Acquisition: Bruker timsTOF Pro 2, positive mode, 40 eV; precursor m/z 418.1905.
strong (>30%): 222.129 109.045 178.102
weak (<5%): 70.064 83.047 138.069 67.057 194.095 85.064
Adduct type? [M+Na]+. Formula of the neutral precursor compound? C23H26FN3O2. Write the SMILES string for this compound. Cc1ccccc1Cc1noc(CN(Cc2ccc(F)cc2)C2CCOCC2)n1.
